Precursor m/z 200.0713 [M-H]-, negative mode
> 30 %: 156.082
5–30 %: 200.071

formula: C12H11NO2
fragments: 156.082 C11H10N-
smiles: C(=O)(O)c1c(C)nc2ccccc2c1C
name: 2,4-dimethylquinoline-3-carboxylic Acid
instrument: Orbitrap ID-X
collision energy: NCE 20
